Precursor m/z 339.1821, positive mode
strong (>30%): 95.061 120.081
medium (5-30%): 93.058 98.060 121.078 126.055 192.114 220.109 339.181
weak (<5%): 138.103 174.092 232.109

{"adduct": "[M+H]+", "neutral_mass": "338.1743", "candidate_formulas": "C12H22N10S (-0.4 ppm), C19H22N4O2 (+1.6 ppm), C13H27ClN4O4 (+8.1 ppm); 38 CHNOPSFCl formulas within 10 ppm", "formula": "C19H22N4O2", "groups": "amide, lactam, benzene ring, pyridine", "smiles": "Cc1ccc(N2CC(C(=O)NCCNc3ccncc3)CC2=O)cc1", "instrument": "Bruker timsTOF Pro 2", "collision_energy": "40 eV", "ccs": "173.4"}
